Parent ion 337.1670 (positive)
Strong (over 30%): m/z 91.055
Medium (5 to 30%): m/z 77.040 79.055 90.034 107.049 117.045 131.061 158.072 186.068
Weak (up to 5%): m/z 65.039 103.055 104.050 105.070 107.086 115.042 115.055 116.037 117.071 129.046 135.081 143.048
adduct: [M+H]+
neutral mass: 336.1586
formula: C19H20N4O2
fragments: 158.072 C9H8N3+, 107.049 C7H7O+, 91.055 C7H7+
groups: amide; benzene ring
smiles: CCOc1ccccc1CNC(=O)c1ccc(-c2ncn(C)n2)cc1
instrument: Bruker timsTOF Pro 2
collision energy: 60 eV
ccs: 185.9
